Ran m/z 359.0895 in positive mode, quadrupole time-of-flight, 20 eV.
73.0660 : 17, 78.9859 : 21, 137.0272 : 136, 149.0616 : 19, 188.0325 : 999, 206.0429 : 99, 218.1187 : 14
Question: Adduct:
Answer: [M+NH4]+
Question: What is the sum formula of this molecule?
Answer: C12H14F3NO5S
Question: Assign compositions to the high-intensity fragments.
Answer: 188.0325 C8H5F3NO+; 137.0272 C4H9O3S+
Question: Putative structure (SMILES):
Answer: COC(C)CS(=O)(=O)Nc1cc(C(=O)O)cc(C(F)(F)F)c1
